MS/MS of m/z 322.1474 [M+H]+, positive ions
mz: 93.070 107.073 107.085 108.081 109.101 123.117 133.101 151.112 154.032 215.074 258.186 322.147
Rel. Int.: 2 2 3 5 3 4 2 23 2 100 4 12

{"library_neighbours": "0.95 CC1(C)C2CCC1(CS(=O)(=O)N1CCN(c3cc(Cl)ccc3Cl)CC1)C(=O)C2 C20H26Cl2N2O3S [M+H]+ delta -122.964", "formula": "C17H23NO3S", "precursor_ion": "C17H24NO3S+", "rdbe": "7", "instrument": "Orbitrap ID-X", "collision_energy": "NCE 15"}
